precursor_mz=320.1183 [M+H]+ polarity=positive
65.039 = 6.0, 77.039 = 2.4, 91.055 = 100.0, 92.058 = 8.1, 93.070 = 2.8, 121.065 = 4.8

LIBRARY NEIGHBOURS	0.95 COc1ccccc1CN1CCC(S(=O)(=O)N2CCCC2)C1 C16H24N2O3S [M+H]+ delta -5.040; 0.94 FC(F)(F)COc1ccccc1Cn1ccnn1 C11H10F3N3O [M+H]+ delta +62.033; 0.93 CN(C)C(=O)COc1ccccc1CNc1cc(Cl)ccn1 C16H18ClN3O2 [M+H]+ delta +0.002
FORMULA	C14H17N5O2S
FRAGMENTS	121.065 C8H9O+; 91.055 C7H7+; 65.039 C5H5+
SMILES	c1(SCC(=O)NCc2ccccc2OC)nnnn1C1CC1
INSTRUMENT	Bruker timsTOF Pro 2
COLLISION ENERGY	60 eV
CCS	176.4
